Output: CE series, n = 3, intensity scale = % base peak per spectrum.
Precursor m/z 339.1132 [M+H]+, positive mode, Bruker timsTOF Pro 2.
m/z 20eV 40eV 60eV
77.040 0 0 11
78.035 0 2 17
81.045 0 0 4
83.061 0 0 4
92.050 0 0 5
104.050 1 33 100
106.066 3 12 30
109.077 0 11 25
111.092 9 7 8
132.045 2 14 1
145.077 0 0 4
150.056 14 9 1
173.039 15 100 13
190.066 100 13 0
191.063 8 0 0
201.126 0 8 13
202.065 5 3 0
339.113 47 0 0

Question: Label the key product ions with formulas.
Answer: 150.056 C8H8NO2+; 132.045 C8H6NO+; 109.077 C6H9N2+; 106.066 C7H8N+; 104.050 C7H6N+; 78.035 C5H4N+; 77.040 C6H5+
Question: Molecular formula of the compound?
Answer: C14H18N4O4S
Question: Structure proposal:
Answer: n1(CC)cc(S(=O)(=O)NCCc2cccc(C(=O)O)n2)nc1C
